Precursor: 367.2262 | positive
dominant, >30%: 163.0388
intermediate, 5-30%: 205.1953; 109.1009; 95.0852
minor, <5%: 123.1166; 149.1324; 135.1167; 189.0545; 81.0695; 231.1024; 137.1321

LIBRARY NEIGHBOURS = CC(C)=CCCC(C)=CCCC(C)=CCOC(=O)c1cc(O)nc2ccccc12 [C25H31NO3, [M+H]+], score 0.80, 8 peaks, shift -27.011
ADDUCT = [M+H]+
NEUTRAL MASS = 366.2195
FORMULA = C24H30O3
RDBE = 10
CLASS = Lipids and lipid-like molecules > Prenol lipids
NP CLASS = Shikimates and Phenylpropanoids; Coumarins
SMILES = c12cc(OCC=C(C)CCC=C(C)CCC=C(C)C)ccc1ccc(=O)o2
NAME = Umbelliprenin
REPORTED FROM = Ferula loscosii, Ferula communis, Scabiosa comosa and others
INSTRUMENT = Orbitrap ID-X
COLLISION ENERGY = NCE 20
